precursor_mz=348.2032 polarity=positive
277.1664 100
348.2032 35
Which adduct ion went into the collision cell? [M+H]+
What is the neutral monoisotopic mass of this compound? 347.1957
Composition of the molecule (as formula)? C17H25N5O3
Structure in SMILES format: CCNC(=O)N1CCN(C(=O)c2cc(N3CCOCC3)ccn2)CC1
Instrument: Orbitrap ID-X
CE: 20% (normalized)
